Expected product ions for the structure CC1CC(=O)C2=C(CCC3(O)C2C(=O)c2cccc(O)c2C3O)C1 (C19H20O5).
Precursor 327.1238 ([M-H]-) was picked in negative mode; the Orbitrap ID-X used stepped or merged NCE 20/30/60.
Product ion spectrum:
327.1220 (0.34) (C19H19O5-); 309.1116 (1.00) (C19H17O4-); 294.0885 (0.04) (C18H14O4-); 293.0803 (0.07) (C18H13O4-); 291.1013 (0.25) (C19H15O3-); 281.1171 (0.06) (C18H17O3-);
275.0700 (0.09) (C18H11O3-); 263.1064 (0.03) (C18H15O2-); 224.0470 (0.05) (C14H8O3-); 221.0599 (0.03) (C15H9O2-); 185.0240 (0.03) (C11H5O3-); 163.0763 (0.05) (C10H11O2-);
147.0813 (0.06) (C10H11O-); 147.0450 (0.03) (C9H7O2-); 145.0293 (0.15) (C9H5O2-); 133.0292 (0.03) (C8H5O2-)
